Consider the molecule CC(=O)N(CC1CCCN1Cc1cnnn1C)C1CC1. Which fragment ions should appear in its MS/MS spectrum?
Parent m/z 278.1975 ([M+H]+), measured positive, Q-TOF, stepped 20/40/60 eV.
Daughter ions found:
# W (up to 5%)
96.0561 [C4H6N3+]	96.0812 [C6H10N+]	250.1933
# M (5 to 30%)
195.1497 [C11H19N2O+]	278.1974 [C14H24N5O+]
# S (over 30%)
84.0810 [C5H10N+]	126.0924 [C7H12NO+]
